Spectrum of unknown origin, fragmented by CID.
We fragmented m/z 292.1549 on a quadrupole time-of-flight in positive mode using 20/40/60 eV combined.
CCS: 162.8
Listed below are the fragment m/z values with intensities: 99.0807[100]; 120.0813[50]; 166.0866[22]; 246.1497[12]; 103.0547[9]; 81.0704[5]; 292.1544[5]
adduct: [M+H]+
neutral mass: 291.1471
precursor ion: C16H22NO4+
fragments: 166.0866 C9H12NO2+, 120.0813 C8H10N+, 99.0807 C6H11O+
diagnostic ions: 120.0813 = phenylalanine immonium
formula: C16H21NO4
rdbe: 7
groups: carboxylic acid; amide; benzene ring
smiles: CC1CC(C)C(C(=O)NC(Cc2ccccc2)C(=O)O)O1
